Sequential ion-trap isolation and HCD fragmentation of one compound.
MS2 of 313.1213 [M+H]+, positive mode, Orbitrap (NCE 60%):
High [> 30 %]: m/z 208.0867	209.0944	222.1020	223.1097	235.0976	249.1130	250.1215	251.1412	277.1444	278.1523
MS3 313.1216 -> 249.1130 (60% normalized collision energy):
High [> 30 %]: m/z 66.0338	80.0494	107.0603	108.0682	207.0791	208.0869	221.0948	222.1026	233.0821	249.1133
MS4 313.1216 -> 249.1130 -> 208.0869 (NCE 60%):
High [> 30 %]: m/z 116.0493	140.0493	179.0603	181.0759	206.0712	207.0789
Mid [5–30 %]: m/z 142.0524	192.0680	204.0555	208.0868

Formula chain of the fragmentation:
C17H18ClN4+ -(C2H5Cl)-> C15H13N4+ -(C2H3N)-> C13H10N3+
Formula: C17H17ClN4
Smiles: c1(-c2cnn3c(N4CCCC4)cc(C)nc23)ccccc1Cl
